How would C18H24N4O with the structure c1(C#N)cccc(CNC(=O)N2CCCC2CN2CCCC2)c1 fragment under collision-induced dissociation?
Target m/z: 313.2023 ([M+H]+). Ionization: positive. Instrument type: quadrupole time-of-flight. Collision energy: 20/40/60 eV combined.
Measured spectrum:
abundant | 84.0810 116.0496 155.1547 313.2030
less abundant | 72.0810 89.0388 242.1290
low abundance | 181.1341
Collision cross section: 175.5
